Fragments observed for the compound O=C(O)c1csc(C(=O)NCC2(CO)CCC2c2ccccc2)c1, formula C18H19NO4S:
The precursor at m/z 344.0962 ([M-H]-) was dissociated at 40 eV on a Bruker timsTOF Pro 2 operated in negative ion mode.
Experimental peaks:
196.042 100
159.081 5
153.026 2
144.045 26
134.061 2
126.002 7
94.065 12
94.027 7
92.012 16
86.990 22
